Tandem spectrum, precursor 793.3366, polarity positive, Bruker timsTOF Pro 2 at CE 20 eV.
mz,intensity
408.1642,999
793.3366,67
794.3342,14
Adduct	[2M+Na]+
Formula	C19H23N5O4
